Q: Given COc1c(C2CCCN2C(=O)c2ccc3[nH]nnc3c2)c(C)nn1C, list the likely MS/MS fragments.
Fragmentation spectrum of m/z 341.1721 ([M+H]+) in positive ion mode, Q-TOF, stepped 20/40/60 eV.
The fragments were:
146.036,"100" C7H4N3O+
118.029,"42" C7H4NO+
341.172,"38" C17H21N6O2+
215.093,"25" C11H11N4O+
90.034,"21" C6H4N+
127.087,"9" C6H11N2O+
70.065,"7" C4H8N+
149.071,"3" C8H9N2O+
Collision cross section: 186.0
